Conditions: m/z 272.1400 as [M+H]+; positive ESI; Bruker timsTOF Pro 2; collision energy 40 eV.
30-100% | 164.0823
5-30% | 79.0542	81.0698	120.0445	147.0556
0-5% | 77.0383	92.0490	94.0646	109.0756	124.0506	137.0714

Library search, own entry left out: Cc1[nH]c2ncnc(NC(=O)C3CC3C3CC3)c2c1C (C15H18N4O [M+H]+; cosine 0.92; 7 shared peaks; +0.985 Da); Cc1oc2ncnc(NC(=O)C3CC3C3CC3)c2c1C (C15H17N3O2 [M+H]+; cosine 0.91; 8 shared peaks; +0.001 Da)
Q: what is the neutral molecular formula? C15H17N3O2
Any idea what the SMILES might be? C#CCCCCC(=O)Nc1ncnc2oc(C)c(C)c12
